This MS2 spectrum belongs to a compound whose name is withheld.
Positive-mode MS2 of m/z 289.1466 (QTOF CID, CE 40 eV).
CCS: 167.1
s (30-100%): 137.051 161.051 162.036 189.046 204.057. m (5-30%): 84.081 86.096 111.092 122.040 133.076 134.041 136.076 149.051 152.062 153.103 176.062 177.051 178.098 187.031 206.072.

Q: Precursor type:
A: [M+H]+
Q: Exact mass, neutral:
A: 288.1386
Q: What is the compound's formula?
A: C15H17FN4O
Q: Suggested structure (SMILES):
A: N1(C(=O)c2cnn(-c3ccccc3F)c2N)CCC(C)C1
